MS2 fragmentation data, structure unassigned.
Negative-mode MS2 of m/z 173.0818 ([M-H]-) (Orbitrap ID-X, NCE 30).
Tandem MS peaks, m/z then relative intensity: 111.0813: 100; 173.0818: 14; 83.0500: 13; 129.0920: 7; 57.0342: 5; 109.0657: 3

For [M-H]- the neutral molecule weighs 173.0818 + 1.0073 = 174.0891.
The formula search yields C8H14O4 as the only fit within 5 ppm (error -0.8 ppm; RDBE 2).
Key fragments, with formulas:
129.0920 C7H13O2-, loss of carbon dioxide (CO2)
111.0813 C7H11O-, loss of CH2O3
109.0657 C7H9O-, loss of CH4O3
83.0500 C5H7O-, loss of C3H6O3
57.0342 C3H5O-, loss of C5H8O3
Answer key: Octanedioic acid (C8H14O4); SMILES O=C(O)CCCCCCC(=O)O
Any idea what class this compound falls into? Lipids and lipid-like molecules > Fatty Acyls > Fatty acids and conjugates
What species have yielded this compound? Stellaria dichotoma, Rhodiola sacra, Trichosanthes tricuspidata, Trichosanthes kirilowii
